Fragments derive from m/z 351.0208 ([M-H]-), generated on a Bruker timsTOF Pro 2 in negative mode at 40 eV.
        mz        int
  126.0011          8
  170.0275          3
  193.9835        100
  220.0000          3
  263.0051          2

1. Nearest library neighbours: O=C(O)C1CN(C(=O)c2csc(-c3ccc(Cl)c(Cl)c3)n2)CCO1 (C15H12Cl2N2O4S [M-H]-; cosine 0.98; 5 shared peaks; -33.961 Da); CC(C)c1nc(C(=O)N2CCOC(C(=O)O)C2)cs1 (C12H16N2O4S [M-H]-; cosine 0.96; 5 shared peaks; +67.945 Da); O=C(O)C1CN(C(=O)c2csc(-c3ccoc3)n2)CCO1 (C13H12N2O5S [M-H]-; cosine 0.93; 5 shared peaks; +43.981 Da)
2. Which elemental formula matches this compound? C15H13ClN2O4S
3. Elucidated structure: O1CCN(C(=O)c2csc(-c3ccc(Cl)cc3)n2)CC1C(=O)O
4. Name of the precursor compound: 4-[2-(4-chlorophenyl)-1,3-thiazole-4-carbonyl]morpholine-2-carboxylic acid
